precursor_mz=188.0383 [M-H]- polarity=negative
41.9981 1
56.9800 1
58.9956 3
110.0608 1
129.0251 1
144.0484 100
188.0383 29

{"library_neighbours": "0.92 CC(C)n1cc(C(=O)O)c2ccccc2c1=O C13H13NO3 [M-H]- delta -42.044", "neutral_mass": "189.0460", "formula": "C7H11NO3S", "precursor_ion": "C7H10NO3S-", "neutral_losses": "CO2 (carbon dioxide) to 144.0484", "groups": "carboxylic acid, lactam, thioether", "smiles": "CC1(C)SCC(C(=O)O)NC1=O", "instrument": "Orbitrap ID-X", "collision_energy": "20% (normalized)"}
